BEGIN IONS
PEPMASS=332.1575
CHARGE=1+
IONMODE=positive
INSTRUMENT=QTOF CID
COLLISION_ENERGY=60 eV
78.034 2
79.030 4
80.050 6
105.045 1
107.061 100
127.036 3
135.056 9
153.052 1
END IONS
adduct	[M+H]+
precursor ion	C18H20F2N3O+
formula	C18H19F2N3O
smiles	C(=O)(CCc1ncccn1)N1CCCCC1c1ccc(F)cc1F
name	1-[2-(2,4-difluorophenyl)piperidin-1-yl]-3-(pyrimidin-2-yl)propan-1-one
